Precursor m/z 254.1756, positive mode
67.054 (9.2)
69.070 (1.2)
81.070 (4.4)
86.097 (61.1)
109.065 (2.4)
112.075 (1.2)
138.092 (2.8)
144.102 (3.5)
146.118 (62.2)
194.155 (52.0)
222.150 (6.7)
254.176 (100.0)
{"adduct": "[M+H]+", "neutral_mass": "253.1678", "candidate_formulas": "C14H23NO3 (+2.1 ppm), C12H25F2NS (+2.9 ppm), C8H24N5O2P (+6.2 ppm); 8 CHNOPSFCl formulas within 10 ppm", "formula": "C14H23NO3", "precursor_ion": "C14H24NO3+", "fragments": "222.150 C13H20NO2+, 194.155 C12H20NO+, 146.118 C7H16NO2+, 144.102 C7H14NO2+, 86.097 C5H12N+, 81.070 C6H9+, 67.054 C5H7+", "smiles": "COC(=O)C(NC(=O)CC1C=CCC1)C(C)(C)C", "instrument": "Bruker timsTOF Pro 2", "collision_energy": "20 eV", "ccs": "159.8"}
